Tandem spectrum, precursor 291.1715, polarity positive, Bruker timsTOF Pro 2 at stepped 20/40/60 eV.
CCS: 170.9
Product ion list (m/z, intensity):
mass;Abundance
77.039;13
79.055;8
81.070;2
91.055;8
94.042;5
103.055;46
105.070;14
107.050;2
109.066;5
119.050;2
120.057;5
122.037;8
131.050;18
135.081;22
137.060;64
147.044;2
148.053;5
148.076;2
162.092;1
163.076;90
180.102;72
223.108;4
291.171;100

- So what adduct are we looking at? [M+H]+
- State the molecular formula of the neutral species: C16H22N2O3
- Interpreted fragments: 180.102 C10H14NO2+, 163.076 C10H11O2+, 137.060 C8H9O2+
- Which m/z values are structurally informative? 91.055 = benzyl/tropylium; 77.039 = phenyl
- Top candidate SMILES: COc1cccc2c1OCC(NC(=O)NC1CCCC1)C2
